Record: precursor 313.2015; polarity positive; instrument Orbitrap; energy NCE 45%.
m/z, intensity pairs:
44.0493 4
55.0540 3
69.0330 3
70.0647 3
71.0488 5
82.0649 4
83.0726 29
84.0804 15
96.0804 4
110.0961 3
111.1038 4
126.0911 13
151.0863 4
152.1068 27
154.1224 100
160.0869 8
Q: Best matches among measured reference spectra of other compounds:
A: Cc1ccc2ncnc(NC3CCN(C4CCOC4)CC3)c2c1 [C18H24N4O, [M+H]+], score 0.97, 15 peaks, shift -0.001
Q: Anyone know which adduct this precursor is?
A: [M+NH4]+
Q: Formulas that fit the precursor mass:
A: C18H21N3O (-2.7 ppm), C10H23ClFN7 (-3.6 ppm), C12H26ClN3O3 (+4.8 ppm); 7 CHNOPSFCl formulas within 5 ppm
Q: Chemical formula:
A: C18H21N3O
Q: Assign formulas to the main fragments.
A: 160.0869 C9H10N3+; 151.0863 C8H11N2O+; 96.0804 C6H10N+; 84.0804 C5H10N+; 83.0726 C5H9N+; 82.0649 C5H8N+; 44.0493 C2H6N+
Q: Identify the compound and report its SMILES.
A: CCc1[nH]ccc1C(=O)N1CCN(C2CC2)c2ccccc21
